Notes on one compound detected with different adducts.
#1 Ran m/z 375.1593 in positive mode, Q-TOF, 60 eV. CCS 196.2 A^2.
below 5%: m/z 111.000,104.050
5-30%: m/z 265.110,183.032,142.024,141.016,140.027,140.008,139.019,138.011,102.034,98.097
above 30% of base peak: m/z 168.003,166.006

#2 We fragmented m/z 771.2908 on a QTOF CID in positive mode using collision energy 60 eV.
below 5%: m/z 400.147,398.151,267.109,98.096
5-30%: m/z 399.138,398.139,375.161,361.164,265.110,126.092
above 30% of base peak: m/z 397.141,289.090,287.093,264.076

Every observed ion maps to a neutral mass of 374.1520 from 375.1593 as [M+H]+, 374.1508 from 771.2908 as [2M+Na]+.
- Formula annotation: C19H23ClN4O2
- Fragment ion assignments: from the [2M+Na]+ precursor, 265.110 C14H18ClN2O+; 126.092 C7H12NO+; 98.096 C6H12N+
- Which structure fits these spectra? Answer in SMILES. c1(CNc2ccc(C(=O)N3CCCCC3C)c(Cl)c2)noc(C2CC2)n1
